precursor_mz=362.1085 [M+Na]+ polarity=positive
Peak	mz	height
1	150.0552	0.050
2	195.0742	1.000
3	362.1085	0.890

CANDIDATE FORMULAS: C16H16F3N3O2 (-0.5 ppm), C15H27Cl2NOS (+0.7 ppm), C14H27ClNO2PS (+1.2 ppm); 63 CHNOPSFCl formulas within 10 ppm
FORMULA: C16H16F3N3O2
SMILES: NC(=O)C1CN(Cc2cc(-c3ccccc3)on2)CC1C(F)(F)F
INSTRUMENT: Bruker timsTOF Pro 2
COLLISION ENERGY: 20 eV
CCS: 181.9
